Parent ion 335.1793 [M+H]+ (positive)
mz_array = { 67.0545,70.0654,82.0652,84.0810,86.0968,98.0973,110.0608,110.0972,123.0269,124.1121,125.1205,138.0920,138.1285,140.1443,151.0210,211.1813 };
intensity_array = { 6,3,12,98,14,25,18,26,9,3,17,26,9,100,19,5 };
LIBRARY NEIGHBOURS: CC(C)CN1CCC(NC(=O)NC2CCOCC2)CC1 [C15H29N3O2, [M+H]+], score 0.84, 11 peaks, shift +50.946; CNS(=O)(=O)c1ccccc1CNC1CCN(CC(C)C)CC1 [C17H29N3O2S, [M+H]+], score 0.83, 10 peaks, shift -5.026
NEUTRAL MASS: 334.1715
FORMULA: C18H26N2O2S
PRECURSOR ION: C18H27N2O2S+
FRAGMENTS: 140.1443 C9H18N+, 138.0920 C8H12NO+, 84.0810 C5H10N+
DIAGNOSTIC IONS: 84.0810 = tetrahydropyridinium (piperidine type)
RDBE: 7
GROUPS: amide, tertiary amine, thioether, benzene ring, piperidine
SMILES: O1c2ccccc2SCC1C(=O)NC1CCN(CC(C)C)CC1
INSTRUMENT: Bruker timsTOF Pro 2
COLLISION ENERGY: 60 eV
CCS: 177.4
